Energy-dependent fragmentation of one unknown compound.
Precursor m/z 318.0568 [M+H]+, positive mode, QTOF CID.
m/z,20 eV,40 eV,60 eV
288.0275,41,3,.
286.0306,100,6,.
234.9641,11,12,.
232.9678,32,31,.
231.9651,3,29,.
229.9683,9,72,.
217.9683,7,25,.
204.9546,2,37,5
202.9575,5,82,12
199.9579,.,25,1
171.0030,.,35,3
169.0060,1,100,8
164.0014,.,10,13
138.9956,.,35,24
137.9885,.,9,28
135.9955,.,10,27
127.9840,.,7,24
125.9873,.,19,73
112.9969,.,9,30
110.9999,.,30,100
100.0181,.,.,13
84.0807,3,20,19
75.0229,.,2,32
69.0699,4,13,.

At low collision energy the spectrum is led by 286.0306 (C12H13ClNO3S+); at high energy, 110.9999 (C6H4Cl+) takes over.
Q: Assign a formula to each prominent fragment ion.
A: 286.0306 C12H13ClNO3S+, 232.9678 C8H6ClO4S+, 229.9683 C8H5ClNO3S+, 217.9683 C7H5ClNO3S+, 202.9575 C7H4ClO3S+, 199.9579 C7H3ClNO2S+, 169.0060 C8H6ClO2+, 138.9956 C7H4ClO+
Q: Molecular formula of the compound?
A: C13H16ClNO4S
Q: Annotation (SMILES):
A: C1CCCN(S(=O)(=O)c2cc(Cl)ccc2C(=O)OC)C1
